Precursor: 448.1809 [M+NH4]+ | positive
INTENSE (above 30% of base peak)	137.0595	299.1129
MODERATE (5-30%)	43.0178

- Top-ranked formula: C19H26O11
- What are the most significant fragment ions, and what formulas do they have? 299.1129 C14H19O7+; 137.0595 C8H9O2+; 43.0178 C2H3O+
- How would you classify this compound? Organooxygen compounds / Carbohydrates and carbohydrate conjugates
- What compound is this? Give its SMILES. CC(=O)c1ccc(OC2OC(COC3OCC(O)C(O)C3O)C(O)C(O)C2O)cc1
- Chemical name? Bungeiside C
- Organism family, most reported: Asteraceae
- Instrument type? Orbitrap ID-X
- Collision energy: merged NCE 15/20/60
